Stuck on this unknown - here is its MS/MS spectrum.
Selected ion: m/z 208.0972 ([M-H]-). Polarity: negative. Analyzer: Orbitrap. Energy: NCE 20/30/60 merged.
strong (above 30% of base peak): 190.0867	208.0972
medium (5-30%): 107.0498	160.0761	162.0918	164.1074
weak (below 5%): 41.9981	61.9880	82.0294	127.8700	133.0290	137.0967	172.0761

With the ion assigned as [M-H]-, the free molecule has mass 208.0972 + 1.0073 = 209.1045.
Against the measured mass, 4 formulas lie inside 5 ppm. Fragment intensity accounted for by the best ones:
C6H16ClN5O +0.7 ppm, 2%
C5H16N5O2P +1.5 ppm, 10%
C9H17F2NS -2.4 ppm, 0%
C11H15NO3 -3.4 ppm, 99%
The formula C11H15NO3 best accounts for the observed fragments, at -3.4 ppm and RDBE 5.
Explaining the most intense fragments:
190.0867 C11H12NO2-, loss of water (H2O)
164.1074 C10H14NO-, loss of carbon dioxide (CO2)
162.0918 C10H12NO-, loss of formic acid (or H2O + CO) (CH2O2)
160.0761 C10H10NO-, loss of CH4O2
107.0498 C7H7O-, loss of C4H7NO2
Fragment-to-structure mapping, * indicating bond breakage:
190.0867 *C(=O)C1CC=CCC1C(=O)NC1CC1
164.1074 *C1CC=CCC1C(=O)NC1CC1
162.0918 *C1CC=CCC1C(=O)NC1CC1
It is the C11H15NO3 compound drawn as O=C(O)C1CC=CCC1C(=O)NC1CC1.
